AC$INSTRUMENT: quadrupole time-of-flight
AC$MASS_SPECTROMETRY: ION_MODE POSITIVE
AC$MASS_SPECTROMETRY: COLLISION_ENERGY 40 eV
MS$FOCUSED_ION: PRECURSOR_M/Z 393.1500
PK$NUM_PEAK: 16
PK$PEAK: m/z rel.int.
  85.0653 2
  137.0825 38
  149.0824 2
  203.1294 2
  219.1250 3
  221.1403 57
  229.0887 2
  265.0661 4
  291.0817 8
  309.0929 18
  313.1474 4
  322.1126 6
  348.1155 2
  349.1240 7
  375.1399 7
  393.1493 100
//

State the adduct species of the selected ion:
[M+H]+
Mass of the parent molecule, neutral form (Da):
392.1415
Formula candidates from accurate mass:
C20H26ClN2O2P (+1.7 ppm), C19H22ClFN4O2 (+3.0 ppm), C20H23F2N2O2P (-9.7 ppm); 143 CHNOPSFCl formulas within 10 ppm
Identify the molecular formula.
C19H22ClFN4O2
Major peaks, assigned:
349.1240 C17H19ClFN4O+, 309.0929 C14H15ClFN4O+, 137.0825 C6H9N4+
Predicted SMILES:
Fc1ccc(C2CN(c3nccc(NC4CCCOC4)n3)CCO2)c(Cl)c1
